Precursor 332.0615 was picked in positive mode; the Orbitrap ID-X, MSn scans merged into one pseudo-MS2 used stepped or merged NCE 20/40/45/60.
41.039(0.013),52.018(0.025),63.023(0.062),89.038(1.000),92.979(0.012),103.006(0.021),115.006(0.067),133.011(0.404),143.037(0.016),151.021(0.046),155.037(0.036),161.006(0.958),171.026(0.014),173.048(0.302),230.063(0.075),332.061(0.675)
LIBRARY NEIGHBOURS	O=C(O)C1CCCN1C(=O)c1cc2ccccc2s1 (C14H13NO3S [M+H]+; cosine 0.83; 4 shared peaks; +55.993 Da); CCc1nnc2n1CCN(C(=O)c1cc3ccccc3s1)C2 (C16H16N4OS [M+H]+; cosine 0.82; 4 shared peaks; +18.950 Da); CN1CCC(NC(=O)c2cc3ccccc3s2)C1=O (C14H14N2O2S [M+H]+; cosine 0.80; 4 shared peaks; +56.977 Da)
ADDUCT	[M+H]+
NEUTRAL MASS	331.0546
CANDIDATE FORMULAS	C15H14N3O2PS (-0.6 ppm), C16H14ClN3OS (-1.2 ppm), C10H15F2NO7S (+1.5 ppm), C13H12ClF2N3O3 (+2.1 ppm); 42 CHNOPSFCl formulas within 5 ppm
FORMULA	C16H14ClN3OS
PRECURSOR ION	C16H15ClN3OS+
RDBE	11
SMILES	O=C(c1cc2ccccc2s1)N1CC(Cn2cc(Cl)cn2)C1
